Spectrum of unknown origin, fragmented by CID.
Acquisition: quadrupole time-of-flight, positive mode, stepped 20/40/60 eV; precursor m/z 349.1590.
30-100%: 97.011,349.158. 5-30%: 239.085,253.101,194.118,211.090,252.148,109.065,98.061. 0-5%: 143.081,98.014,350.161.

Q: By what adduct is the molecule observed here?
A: [M+H]+
Q: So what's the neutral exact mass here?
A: 348.1508
Q: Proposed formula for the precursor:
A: C18H25N2O3S+
Q: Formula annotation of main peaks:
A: 253.101 C12H17N2O2S+, 239.085 C11H15N2O2S+, 97.011 C5H5S+
Q: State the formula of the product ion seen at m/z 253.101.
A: C12H17N2O2S+
Q: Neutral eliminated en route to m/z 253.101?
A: C6H8O
Q: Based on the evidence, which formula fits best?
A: C18H24N2O3S
Q: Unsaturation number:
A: 8
Q: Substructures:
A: amide, tertiary amine, morpholine, furan, thiophene
Q: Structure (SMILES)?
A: N1(CC(=O)N(C)Cc2cccs2)CCOCC1c1ccc(CC)o1
